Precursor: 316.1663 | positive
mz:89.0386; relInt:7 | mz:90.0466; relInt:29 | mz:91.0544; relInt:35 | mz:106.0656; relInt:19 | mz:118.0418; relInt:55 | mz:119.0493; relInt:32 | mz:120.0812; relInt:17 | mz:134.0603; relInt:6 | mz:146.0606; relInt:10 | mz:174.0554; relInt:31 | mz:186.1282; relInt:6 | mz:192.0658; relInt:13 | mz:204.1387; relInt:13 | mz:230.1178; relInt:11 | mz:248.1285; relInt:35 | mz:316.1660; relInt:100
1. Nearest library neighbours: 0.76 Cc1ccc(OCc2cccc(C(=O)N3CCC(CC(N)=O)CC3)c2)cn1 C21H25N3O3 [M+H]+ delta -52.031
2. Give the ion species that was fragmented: [M+H]+
3. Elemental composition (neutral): C17H21N3O3
4. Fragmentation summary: 248.1285 C14H18NO3+, 119.0493 C8H7O+, 91.0544 C7H7+
5. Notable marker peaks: 91.0544 = benzyl/tropylium
6. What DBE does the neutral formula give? 9
7. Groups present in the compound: carboxylic acid; amide; benzene ring; imidazole
8. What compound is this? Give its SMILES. C(=O)(O)C(CC(C)C)NC(=O)c1ccc(Cn2ccnc2)cc1
9. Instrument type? Bruker timsTOF Pro 2
10. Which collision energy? 20/40/60 eV combined
11. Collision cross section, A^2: 191.7
